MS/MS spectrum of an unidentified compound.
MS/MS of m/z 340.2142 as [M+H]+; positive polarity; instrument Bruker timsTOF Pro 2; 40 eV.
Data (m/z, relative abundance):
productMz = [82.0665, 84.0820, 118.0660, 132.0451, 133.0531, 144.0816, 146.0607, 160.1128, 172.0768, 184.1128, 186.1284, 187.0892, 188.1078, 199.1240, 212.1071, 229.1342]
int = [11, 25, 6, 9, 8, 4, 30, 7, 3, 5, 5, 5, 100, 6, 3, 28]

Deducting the [M+H]+ adduct from the precursor gives 340.2142 - 1.0073 = 339.2069 Da.
Even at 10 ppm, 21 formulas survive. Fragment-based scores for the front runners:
C16H26FN5O2 -0.4 ppm, 78%
C17H30N3O2P -1.9 ppm, 78%
C19H25N5O +3.0 ppm, 94%
C16H29N5OS -7.0 ppm, 78%
best_formula=C19H25N5O ppm_error=+3.0 rdbe=10
Annotated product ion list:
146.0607 C9H8NO+, loss of C10H18N4
133.0531 C6H5N4+, loss of C13H21NO
132.0451 C8H6NO+, loss of C11H20N4
84.0820 C5H10N+, loss of C14H16N4O; tetrahydropyridinium (piperidine type)
82.0665 C5H8N+, loss of C14H18N4O
The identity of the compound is Cc1c(C(=O)N2CC(C)Cc3ccccc32)nnn1C1CCNCC1, formula C19H25N5O.
